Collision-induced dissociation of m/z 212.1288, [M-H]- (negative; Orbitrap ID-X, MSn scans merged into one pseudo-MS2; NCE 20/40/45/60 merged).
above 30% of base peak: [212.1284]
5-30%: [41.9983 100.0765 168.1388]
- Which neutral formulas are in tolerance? C11H19NO3 (-2.0 ppm)
- Top-ranked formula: C11H19NO3
- Write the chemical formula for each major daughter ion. 168.1388 C10H18NO-, 100.0765 C5H10NO-, 41.9983 CNO-
- Neutral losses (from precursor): CO2 (carbon dioxide) to 168.1388
- Putative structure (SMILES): CC(C)(C)C(=O)N1CCC(C(=O)O)CC1
